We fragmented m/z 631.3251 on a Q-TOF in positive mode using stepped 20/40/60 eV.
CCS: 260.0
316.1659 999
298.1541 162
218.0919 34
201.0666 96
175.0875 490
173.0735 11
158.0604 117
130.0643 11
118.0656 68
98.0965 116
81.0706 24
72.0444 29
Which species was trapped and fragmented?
[2M+H]+
Neutral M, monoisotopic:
315.1583
Provide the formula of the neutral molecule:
C17H21N3O3
Any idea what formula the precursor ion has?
C34H43N6O6+
Connectivity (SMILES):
O=C(NCc1cc(-c2ccccc2)no1)NC1CCC(O)CC1
Give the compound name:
1-(4-hydroxycyclohexyl)-3-[(3-phenyl-1,2-oxazol-5-yl)methyl]urea
